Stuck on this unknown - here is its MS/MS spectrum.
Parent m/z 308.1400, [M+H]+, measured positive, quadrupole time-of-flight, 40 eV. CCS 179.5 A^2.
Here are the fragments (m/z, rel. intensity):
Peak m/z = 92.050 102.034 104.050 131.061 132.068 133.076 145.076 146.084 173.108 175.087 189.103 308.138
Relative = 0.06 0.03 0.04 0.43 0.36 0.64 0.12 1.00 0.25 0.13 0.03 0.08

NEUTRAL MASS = 307.1321
PRECURSOR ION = C18H18N3O2+
FRAGMENTS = 146.084 C9H10N2+, 133.076 C8H9N2+, 131.061 C8H7N2+
FORMULA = C18H17N3O2
RDBE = 12
GROUPS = alcohol, nitrile, benzene ring, imidazole
SMILES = Cc1nc2ccccc2n1CC(O)COc1ccc(C#N)cc1
NAME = 4-[2-hydroxy-3-(2-methyl-1H-1,3-benzodiazol-1-yl)propoxy]benzonitrile
